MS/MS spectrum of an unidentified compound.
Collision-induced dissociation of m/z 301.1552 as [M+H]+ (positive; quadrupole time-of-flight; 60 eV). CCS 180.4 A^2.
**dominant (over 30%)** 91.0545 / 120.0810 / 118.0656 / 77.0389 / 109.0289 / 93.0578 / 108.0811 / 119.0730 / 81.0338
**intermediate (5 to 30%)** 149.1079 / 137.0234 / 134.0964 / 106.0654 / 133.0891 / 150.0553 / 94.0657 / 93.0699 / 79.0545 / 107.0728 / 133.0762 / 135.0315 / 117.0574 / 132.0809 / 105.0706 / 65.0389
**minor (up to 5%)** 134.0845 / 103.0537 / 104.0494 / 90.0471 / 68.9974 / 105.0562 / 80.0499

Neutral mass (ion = [M+H]+): 301.1552 - 1.0073 = 300.1479 Da.
How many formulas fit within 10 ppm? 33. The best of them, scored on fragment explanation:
C17H20N2O3 +1.8 ppm, 99%
C14H21FN2O4 -2.0 ppm, 99%
C12H21ClN6O +4.6 ppm, 99%
C11H21N6O2P +5.2 ppm, 99%
C14H24N2O3S -9.5 ppm, 99%
Parsimony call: C17H20N2O3 (+1.8 ppm, RDBE 9) beats C14H21FN2O4, which covers the fragments equally but needs more heteroatom kinds.
Sub-formulas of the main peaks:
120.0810 C8H10N+, loss of C9H11NO3
118.0656 C8H8N+, loss of C9H13NO3
109.0289 C6H5O2+, loss of C11H16N2O
91.0545 C7H7+, loss of C10H14N2O3; benzyl/tropylium
77.0389 C6H5+, loss of C11H16N2O3; phenyl
Candidate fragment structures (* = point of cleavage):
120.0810 *c1cccc(N(C)C)c1
118.0656 *c1cccc(N(C)C)c1
109.0289 *c1cc(O)cc(O)c1
91.0545 *Cc1cccc(*)c1
Taken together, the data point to N-{[3-(dimethylamino)phenyl]methyl}-3,5-dihydroxy-N-methylbenzamide (C17H20N2O3; CN(Cc1cccc(N(C)C)c1)C(=O)c1cc(O)cc(O)c1).
